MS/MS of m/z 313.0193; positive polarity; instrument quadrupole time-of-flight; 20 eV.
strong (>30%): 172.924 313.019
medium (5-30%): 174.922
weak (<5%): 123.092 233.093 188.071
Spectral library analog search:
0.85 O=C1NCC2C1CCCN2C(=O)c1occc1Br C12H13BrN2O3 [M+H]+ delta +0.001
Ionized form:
[M+H]+
Provide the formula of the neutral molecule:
C12H13BrN2O3
Write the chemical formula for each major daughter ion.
172.924 C5H2BrO2+; 123.092 C7H11N2+
Substructure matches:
amide; lactam; piperidine; furan; aryl bromide
Library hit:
(4aR,7aS)-1-(2-bromofuran-3-carbonyl)-octahydro-1H-pyrrolo[3,4-b]pyridin-5-one
Annotated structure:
O=C1NCC2C1CCCN2C(=O)c1ccoc1Br
